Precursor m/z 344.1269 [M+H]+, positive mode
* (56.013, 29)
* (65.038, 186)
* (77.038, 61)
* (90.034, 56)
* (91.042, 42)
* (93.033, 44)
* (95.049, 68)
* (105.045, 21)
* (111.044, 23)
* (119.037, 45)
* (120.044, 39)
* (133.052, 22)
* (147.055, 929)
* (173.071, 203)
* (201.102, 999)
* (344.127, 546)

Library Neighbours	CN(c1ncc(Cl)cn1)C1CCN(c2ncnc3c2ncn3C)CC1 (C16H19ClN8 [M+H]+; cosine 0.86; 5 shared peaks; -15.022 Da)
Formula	C17H18ClN5O
Diagnostic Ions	77.038 = phenyl
Smiles	CN(c1ncc(Cl)cn1)C1CCN(c2nc3ccccc3o2)CC1
Instrument	Orbitrap ID-X, MSn scans merged into one pseudo-MS2
Collision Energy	NCE 20/30/40/60 merged
